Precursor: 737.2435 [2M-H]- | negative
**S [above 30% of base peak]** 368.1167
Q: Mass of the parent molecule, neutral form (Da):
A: 369.1244
Q: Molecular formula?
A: C20H20ClN3O2
Q: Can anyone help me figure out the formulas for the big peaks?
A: 368.1167 C20H19ClN3O2-
Q: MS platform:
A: Bruker timsTOF Pro 2
Q: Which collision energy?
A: 20 eV
Q: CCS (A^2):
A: 270.9
